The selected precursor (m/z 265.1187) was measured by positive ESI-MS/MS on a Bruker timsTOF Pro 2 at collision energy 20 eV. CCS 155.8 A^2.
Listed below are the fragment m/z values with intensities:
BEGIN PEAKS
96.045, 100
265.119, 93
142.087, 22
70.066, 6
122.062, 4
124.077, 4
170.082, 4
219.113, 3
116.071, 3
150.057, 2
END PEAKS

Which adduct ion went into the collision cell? [M+H]+
Peak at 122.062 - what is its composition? C7H8NO+
Structurally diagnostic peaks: 70.066 = pyrrolinium (proline/pyrrolidine immonium)
Empirical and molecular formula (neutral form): C13H16N2O4
Proposed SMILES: CC(Oc1cccnc1)C(=O)N1CCCC1C(=O)O
